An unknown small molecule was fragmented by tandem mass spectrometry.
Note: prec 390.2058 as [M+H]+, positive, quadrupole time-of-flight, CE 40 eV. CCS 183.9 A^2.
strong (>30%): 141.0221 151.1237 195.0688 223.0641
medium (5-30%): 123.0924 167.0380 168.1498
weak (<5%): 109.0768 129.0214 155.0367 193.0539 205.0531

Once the [M+H]+ adduct is accounted for, M = 390.2058 - 1.0073 = 389.1985 Da.
Of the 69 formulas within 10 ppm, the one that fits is C20H28ClN5O (+0.7 ppm, RDBE 9).
With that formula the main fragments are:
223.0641 C11H12ClN2O+, loss of C9H17N3
205.0531 C11H10ClN2+, loss of C9H19N3O
195.0688 C10H12ClN2+, loss of C10H17N3O
168.1498 C9H18N3+, loss of C11H11ClN2O
167.0380 C8H8ClN2+, loss of C12H21N3O
151.1237 C9H15N2+, loss of C11H14ClN3O
141.0221 C6H6ClN2+, loss of C14H23N3O
129.0214 C5H6ClN2+, loss of C15H23N3O
123.0924 C7H11N2+, loss of C13H18ClN3O
The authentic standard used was 1-(5-chloropyridin-2-yl)-N-[1-(1,3,5-trimethyl-1H-pyrazol-4-yl)propan-2-yl]piperidine-4-carboxamide, C20H28ClN5O, SMILES Cc1nn(C)c(C)c1CC(C)NC(=O)C1CCN(c2ccc(Cl)cn2)CC1.
